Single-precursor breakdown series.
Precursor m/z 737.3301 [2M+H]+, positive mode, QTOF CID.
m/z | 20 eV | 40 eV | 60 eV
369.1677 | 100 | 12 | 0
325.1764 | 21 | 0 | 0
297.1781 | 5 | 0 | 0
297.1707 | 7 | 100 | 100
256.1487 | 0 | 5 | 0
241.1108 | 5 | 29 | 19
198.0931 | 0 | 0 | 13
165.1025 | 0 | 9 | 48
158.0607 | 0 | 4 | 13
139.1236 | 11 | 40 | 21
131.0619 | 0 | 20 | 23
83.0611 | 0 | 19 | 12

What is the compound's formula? C18H20N6O3. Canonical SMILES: Cn1nc(C(C)(C)C)cc1C(=O)Nc1cccc(-n2cc(C(=O)O)nn2)c1.
